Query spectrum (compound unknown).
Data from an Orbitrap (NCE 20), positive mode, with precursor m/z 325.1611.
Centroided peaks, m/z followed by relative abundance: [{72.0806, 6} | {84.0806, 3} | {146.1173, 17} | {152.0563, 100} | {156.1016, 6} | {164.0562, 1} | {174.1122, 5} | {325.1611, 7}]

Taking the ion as [M+H]+, the neutral mass is 325.1611 - 1.0073 = 324.1538 Da.
5 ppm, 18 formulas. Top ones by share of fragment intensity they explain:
C13H28N2O3S2 -1.0 ppm, 100%
C13H20N6O4 -2.4 ppm, 100%
C12H23F2N4O2P +3.6 ppm, 96%
Tied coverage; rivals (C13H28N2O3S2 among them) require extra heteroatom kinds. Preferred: C13H20N6O4, -2.4 ppm, RDBE 7.
Annotated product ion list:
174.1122 C8H16NO3+, loss of C5H5N5O
156.1016 C8H14NO2+, loss of C5H7N5O2
152.0563 C5H6N5O+, loss of C8H15NO3; protonated guanine
146.1173 C7H16NO2+, loss of C6H5N5O2
84.0806 C5H10N+, loss of C8H11N5O4
72.0806 C4H10N+, loss of C9H11N5O4; valine immonium
Which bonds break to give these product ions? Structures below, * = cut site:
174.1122 *COCCOC(=O)C(N)C(C)C
152.0563 *n1cnc2c(=O)nc(N)[nH]c21
146.1173 *CCOC(=O)C(N)C(C)C
72.0806 *C(N)C(C)C
Molecule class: Organic acids and derivatives > Carboxylic acids and derivatives > Amino acids, peptides, and analogues
So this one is Valacyclovir, C13H20N6O4, with SMILES CC(C)C(N)C(=O)OCCOCn1cnc2c(=O)nc(N)[nH]c21.
